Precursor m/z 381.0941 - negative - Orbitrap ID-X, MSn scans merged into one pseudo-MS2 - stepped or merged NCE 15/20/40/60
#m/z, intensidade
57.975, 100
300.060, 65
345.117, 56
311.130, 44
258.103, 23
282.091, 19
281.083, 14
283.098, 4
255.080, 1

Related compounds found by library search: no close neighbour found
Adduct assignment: [M+Cl]-
Formulas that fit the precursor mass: C20H18N4S (-1.5 ppm), C17H16F2N4O2 (+1.6 ppm), C11H18N6O7 (+2.9 ppm), C15H21F2N2O3P (-3.1 ppm); 41 CHNOPSFCl formulas within 5 ppm
Determine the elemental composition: C20H18N4S
Interpreted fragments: 345.117 C20H17N4S-; 300.060 C18H10N3S-; 258.103 C17H12N3-; 57.975 CNS-
List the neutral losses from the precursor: ClH (hydrogen chloride) to 345.117
Moieties: aniline nitrogen, benzene ring, pyridine, indole
Suggested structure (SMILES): CCNC(=S)Nc1ccc(-c2nccc3c2[nH]c2ccccc23)cc1
